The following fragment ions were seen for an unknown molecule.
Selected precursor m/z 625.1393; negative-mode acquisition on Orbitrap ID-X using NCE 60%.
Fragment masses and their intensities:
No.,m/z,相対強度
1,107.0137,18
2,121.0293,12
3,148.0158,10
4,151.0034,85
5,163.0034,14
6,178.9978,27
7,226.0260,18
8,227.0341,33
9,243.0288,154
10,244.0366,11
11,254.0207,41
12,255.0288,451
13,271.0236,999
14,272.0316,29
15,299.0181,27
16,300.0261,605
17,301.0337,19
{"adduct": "[M-H]-", "formula": "C27H30O17", "class": "Phenylpropanoids and polyketides > Flavonoids > Flavonoid glycosides", "name": "Baimaside", "smiles": "O=c1c(OC2OC(CO)C(O)C(O)C2OC2OC(CO)C(O)C(O)C2O)c(-c2ccc(O)c(O)c2)oc2cc(O)cc(O)c12"}
